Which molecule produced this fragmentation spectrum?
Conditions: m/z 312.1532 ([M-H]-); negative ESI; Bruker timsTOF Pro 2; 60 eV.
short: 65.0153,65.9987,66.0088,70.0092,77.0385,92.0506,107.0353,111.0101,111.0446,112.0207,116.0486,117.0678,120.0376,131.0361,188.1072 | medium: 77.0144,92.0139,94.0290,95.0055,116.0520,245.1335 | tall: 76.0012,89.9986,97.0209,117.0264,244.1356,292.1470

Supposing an [M-H]- ion, M works out to 312.1532 + 1.0073 = 313.1605 Da.
Searched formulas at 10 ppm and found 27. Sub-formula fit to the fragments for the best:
C16H25FNO2P -0.7 ppm, 80%
C15H21F2N3O2 +0.9 ppm, 100%
C8H21F2N9S -1.3 ppm, 85%
C15H24FN3OS -6.2 ppm, 80%
Only C15H21F2N3O2 explains m/z 111.0446, assigning it to C6H7O2-; C8H21F2N9S does not.
Formula C15H21F2N3O2 matches the most product ion signal (+0.9 ppm, 6 rings plus double bonds).
Interpretation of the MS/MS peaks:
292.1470 C15H19FN3O2-, loss of hydrogen fluoride (FH)
117.0264 C4H3F2N2-, loss of C11H17NO2
97.0209 C4H2FN2-, loss of C11H18FNO2
95.0055 C4FN2-, loss of C11H20FNO2
94.0290 C5H4NO-, loss of C10H16F2N2O
92.0506 C6H6N-, loss of C9H14F2N2O2
77.0385 C6H5-, loss of C9H15F2N3O2
77.0144 C4HN2-, loss of C11H19F2NO2
Rough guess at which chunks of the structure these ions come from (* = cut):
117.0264 *c1cc(C(F)F)[nH]n1
The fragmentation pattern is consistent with O=C(NC1CCOC2(CCCCC2)C1)c1cc(C(F)F)[nH]n1, formula C15H21F2N3O2.
